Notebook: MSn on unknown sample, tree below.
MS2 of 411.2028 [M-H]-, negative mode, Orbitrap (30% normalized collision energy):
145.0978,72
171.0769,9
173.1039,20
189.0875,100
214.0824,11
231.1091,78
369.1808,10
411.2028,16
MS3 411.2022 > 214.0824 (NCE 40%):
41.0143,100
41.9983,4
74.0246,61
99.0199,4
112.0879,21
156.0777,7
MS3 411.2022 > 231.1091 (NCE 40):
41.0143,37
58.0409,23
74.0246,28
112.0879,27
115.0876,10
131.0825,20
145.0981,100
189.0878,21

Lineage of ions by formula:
C22H27N4O4- -(C14H15N)-> C8H12N3O4-
C22H27N4O4- -(C14H12)-> C8H15N4O4-
Formula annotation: C22H28N4O4. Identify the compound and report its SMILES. NC(N)=NCCCC(NC(=O)COCC(c1ccccc1)c1ccccc1)C(=O)O.
